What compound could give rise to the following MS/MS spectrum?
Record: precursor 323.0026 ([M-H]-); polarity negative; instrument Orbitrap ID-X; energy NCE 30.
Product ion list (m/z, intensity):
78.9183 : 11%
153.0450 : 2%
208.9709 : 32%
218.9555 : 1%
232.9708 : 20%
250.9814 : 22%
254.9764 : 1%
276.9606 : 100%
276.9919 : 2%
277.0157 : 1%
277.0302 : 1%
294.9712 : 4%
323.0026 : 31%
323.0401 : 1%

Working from [M-H]-: M = 323.0026 + 1.0073 = 324.0099 Da.
Elemental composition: C13H13BrN2O3, -3.3 ppm, RDBE 8.
Here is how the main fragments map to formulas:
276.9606 C11H6BrN2O2-, loss of ethanol (C2H6O)
250.9814 C10H8BrN2O-, loss of C3H4O2
232.9708 C10H6BrN2-, loss of C3H6O3
208.9709 C8H6BrN2-, loss of C5H6O3
78.9183 Br-, loss of C13H12N2O3; bromide
It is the C13H13BrN2O3 compound drawn as O(CC)C(=O)c1[nH]c2ccc(Br)cc2c1NC(C)=O.
